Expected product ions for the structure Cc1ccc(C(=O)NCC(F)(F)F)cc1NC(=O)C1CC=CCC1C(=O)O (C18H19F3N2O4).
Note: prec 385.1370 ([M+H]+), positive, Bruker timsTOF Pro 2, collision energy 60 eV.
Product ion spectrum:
77.039 53
79.054 90
81.069 32
89.039 74
91.055 24
93.057 32
106.011 26
106.065 16
107.050 17
108.081 51
117.034 100
160.040 19
188.069 87
203.079 27
216.064 25
231.074 67
CCS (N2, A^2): 192.5
